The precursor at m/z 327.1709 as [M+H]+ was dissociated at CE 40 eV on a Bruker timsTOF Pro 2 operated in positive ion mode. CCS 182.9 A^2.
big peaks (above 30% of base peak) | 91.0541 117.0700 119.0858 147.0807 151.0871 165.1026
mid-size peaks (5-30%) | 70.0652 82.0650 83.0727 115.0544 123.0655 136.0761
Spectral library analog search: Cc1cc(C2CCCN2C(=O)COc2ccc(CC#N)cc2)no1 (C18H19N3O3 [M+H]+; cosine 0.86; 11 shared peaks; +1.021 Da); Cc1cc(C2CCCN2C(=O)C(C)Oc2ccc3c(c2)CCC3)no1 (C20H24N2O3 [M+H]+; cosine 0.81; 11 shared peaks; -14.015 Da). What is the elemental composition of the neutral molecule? C19H22N2O3. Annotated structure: Cc1cc(C2CCCN2C(=O)COc2ccc3c(c2)CCC3)no1.
